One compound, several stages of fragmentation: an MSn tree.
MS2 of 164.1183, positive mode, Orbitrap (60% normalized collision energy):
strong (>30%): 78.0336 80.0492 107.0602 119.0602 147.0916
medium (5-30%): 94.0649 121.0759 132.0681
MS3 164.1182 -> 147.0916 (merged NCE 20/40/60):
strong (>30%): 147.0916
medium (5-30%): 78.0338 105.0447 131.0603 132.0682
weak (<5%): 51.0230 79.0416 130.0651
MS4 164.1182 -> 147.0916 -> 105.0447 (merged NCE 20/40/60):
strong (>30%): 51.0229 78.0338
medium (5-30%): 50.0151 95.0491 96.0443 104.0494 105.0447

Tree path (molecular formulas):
C9H14N3+ -(H3N)-> C9H11N2+ -(C3H6)-> C6H5N2+
Adduct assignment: [M+H]+
Elemental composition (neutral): C9H13N3
In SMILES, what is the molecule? NC1CCN(c2cccnc2)C1
